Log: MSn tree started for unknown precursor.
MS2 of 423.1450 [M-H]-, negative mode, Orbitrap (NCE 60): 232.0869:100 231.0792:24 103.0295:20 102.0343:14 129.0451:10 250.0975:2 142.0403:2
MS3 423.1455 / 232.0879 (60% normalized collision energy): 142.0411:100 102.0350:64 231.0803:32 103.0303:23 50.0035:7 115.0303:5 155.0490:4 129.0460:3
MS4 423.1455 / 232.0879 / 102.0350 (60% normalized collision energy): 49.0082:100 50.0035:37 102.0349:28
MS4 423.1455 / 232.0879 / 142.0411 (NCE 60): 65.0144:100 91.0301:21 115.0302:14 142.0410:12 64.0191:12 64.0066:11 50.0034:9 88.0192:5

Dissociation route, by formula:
C25H19N4O3-, minus C10H9NO3 gives C15H10N3-, minus C8H6N2 gives C7H4N-
Q: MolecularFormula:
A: C25H20N4O3
Q: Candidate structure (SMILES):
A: CCOC(=O)c1cccc(NC(=O)c2cnc(-c3ccccc3)nc2-c2ccncc2)c1
Q: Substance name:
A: ETHYL 3-[2-PHENYL-4-(PYRIDIN-4-YL)PYRIMIDINE-5-AMIDO]BENZOATE
